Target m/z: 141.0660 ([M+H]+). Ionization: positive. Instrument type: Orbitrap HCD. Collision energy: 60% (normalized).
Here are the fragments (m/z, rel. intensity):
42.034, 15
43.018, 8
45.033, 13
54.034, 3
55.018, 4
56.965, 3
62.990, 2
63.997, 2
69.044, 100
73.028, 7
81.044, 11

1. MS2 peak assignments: 81.044 C4H5N2+, 73.028 C3H5O2+, 69.044 C3H5N2+, 55.018 C3H3O+, 45.033 C2H5O+, 43.018 C2H3O+
2. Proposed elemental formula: C6H8N2O2
3. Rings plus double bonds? 4
4. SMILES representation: O=C(O)CCn1ccnc1
